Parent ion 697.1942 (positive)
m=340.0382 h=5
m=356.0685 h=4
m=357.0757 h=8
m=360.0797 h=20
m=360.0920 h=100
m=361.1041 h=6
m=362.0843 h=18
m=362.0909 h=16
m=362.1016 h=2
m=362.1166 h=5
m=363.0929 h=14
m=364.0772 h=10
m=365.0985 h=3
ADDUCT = [2M+Na]+
FORMULA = C16H20ClN3OS
INSTRUMENT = Bruker timsTOF Pro 2
COLLISION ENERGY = 60 eV
CCS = 253.6
